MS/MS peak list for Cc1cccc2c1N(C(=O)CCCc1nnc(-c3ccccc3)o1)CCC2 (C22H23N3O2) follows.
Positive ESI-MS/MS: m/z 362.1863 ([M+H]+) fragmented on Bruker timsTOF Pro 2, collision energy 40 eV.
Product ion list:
104.050 / 2 | 105.034 / 20 | 119.062 / 2 | 145.041 / 2 | 148.113 / 3 | 161.072 / 3 | 173.072 / 2 | 187.088 / 100 | 215.082 / 76
